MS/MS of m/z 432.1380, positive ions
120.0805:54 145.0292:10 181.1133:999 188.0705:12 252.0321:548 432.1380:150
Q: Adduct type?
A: [M+H]+
Q: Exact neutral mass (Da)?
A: 431.1315
Q: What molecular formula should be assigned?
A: C21H22FN3O4S
Q: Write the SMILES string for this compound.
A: O=C(NCCS(=O)(=O)N1CCN(c2ccccc2F)CC1)c1cc2ccccc2o1
Q: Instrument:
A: Orbitrap ID-X
Q: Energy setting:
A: NCE 15
